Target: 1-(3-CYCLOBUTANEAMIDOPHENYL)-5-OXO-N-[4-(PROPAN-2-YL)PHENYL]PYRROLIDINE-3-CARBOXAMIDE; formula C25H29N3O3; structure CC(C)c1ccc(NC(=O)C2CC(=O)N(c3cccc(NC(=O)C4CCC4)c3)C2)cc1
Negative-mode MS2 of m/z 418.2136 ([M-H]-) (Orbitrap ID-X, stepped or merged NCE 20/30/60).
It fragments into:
216.102 999 C13H14NO2-
216.066 178 C12H10NO3-
201.102 553 C12H13N2O-
188.108 712 C12H14NO-
188.072 38 C11H10NO2-
173.072 42 C10H9N2O-
134.097 47 C9H12N-
134.061 55 C8H8NO-
